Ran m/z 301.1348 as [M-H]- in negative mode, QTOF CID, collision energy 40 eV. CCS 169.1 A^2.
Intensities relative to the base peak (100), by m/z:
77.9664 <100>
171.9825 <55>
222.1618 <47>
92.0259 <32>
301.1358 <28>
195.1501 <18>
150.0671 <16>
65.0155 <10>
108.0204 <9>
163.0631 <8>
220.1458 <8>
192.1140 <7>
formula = C12H22N4O3S
rdbe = 4
smiles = O=S(N)(=O)c1n[nH]cc1C(=O)N(CC)CC(CC)CC
